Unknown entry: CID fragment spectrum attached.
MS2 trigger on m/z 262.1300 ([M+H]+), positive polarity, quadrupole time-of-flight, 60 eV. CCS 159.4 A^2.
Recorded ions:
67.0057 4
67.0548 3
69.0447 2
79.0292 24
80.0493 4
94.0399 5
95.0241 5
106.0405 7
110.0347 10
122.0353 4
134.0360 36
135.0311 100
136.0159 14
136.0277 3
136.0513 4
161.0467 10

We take [M+H]+, so the intact neutral weighs 262.1300 - 1.0073 = 261.1227 Da.
12 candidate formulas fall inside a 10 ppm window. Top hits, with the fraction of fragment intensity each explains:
C12H15N5O2 +0.6 ppm, 100%
C9H16FN5O3 -3.8 ppm, 95%
C10H20N3O3P -5.8 ppm, 94%
Result: C12H15N5O2 explains the most MS/MS signal at +0.6 ppm, RDBE 8.
Going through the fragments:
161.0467 C7H5N4O+, loss of C5H11NO
135.0311 C5H3N4O+, loss of C7H13NO
80.0493 C5H6N+, loss of C7H10N4O2
67.0548 C5H7+, loss of C7H9N5O2
Fragment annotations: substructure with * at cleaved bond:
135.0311 *c1nc(=O)c2cn[nH]c2[nH]1
67.0548 *C1CCCC1*
Output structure O=c1nc(N2CCOC3CCCC32)[nH]c2[nH]ncc12, formula C12H15N5O2.
